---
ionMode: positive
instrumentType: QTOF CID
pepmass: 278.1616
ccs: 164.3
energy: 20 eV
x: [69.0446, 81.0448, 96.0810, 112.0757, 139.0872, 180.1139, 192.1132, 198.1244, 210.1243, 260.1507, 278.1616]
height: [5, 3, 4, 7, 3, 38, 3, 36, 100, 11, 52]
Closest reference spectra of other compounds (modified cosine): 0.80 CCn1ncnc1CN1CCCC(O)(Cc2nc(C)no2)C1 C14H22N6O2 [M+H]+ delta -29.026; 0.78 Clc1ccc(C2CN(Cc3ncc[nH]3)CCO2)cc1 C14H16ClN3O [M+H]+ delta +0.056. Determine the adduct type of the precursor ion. [M+H]+. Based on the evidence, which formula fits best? C13H19N5O2. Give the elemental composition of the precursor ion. C13H20N5O2+. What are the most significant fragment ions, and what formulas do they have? 260.1507 C13H18N5O+; 210.1243 C10H16N3O2+; 198.1244 C9H16N3O2+; 180.1139 C9H14N3O+; 112.0757 C6H10NO+. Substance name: 1-[(1H-imidazol-2-yl)methyl]-3-[(3-methyl-1,2,4-oxadiazol-5-yl)methyl]piperidin-3-ol. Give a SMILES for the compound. Cc1noc(CC2(O)CCCN(Cc3ncc[nH]3)C2)n1.
